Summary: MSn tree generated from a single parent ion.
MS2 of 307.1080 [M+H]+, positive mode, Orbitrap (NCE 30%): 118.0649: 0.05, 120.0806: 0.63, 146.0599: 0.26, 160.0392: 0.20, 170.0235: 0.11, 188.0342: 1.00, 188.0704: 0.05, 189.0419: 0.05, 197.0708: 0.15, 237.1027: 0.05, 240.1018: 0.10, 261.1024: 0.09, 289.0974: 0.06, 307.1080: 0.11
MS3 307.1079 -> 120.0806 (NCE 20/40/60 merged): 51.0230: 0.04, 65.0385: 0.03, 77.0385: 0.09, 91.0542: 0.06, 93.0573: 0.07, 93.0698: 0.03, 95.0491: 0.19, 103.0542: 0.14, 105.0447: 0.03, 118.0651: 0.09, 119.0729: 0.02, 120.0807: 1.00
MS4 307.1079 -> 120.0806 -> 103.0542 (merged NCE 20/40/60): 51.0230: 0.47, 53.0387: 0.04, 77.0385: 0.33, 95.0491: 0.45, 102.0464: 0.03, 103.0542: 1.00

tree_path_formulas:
C18H15N2O3+ -(C10H5NO3)-> C8H10N+ -(H3N)-> C8H7+
formula: C18H14N2O3
class: Hydroxycinnamic acids and derivatives
name: Tyrphostin AG 528
smiles: c1cc(O)c(O)cc1C=C(C#N)C(=O)N1CCc2ccccc21
